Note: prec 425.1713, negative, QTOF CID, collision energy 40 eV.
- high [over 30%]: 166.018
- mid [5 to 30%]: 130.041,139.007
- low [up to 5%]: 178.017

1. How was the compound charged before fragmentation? [M+HCOO]-
2. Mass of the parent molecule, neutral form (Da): 380.1728
3. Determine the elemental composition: C17H25ClN6O2
4. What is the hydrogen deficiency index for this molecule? 8
5. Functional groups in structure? alcohol; tertiary amine; urea; piperazine; pyrazole; pyrimidine; aryl chloride
6. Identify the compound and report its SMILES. CC(C)(O)CN1CCN(C(=O)NCCc2cnc3c(Cl)cnn3c2)CC1
